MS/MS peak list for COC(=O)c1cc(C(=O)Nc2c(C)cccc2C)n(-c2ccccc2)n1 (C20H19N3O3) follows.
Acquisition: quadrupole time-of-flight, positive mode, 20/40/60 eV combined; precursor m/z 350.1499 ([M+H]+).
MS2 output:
350.1511 55 C20H20N3O3+
336.1349 32 C19H18N3O3+
318.1255 999 C19H16N3O2+
171.0562 383 C10H7N2O+
142.0534 129 C9H6N2+
116.0501 203 C8H6N+
89.0391 51 C7H5+
